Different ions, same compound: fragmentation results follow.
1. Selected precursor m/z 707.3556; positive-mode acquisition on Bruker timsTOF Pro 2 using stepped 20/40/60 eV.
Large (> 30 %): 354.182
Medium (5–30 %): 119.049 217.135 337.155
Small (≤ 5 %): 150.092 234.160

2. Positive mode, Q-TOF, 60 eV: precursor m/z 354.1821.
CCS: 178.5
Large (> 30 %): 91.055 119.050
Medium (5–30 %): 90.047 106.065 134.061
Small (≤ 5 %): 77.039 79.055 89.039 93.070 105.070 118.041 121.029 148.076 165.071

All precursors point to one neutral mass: 353.1742 from 707.3556 as [2M+H]+; 353.1748 from 354.1821 as [M+H]+.
Molecular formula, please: C20H23N3O3
Peak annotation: from the [M+H]+ precursor, 134.061 C8H8NO+, 119.050 C8H7O+, 106.065 C7H8N+, 91.055 C7H7+, 90.047 C7H6+
Suggested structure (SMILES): CN(C(=O)c1cccc(COc2ccccc2C(N)=O)c1)C1CCNC1
